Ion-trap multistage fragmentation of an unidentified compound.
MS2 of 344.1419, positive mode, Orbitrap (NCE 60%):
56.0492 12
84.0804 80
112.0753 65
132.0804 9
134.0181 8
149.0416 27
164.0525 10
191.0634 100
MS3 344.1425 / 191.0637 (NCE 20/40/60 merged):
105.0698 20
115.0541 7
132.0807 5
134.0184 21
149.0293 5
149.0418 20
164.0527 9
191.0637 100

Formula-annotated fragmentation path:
C18H22N3O2S+, minus C8H11NO2 gives C10H11N2S+
{"adduct": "[M+H]+", "formula": "C18H21N3O2S", "smiles": "CC(=O)N1CCC(C(=O)Nc2nc(-c3ccccc3C)cs2)CC1"}
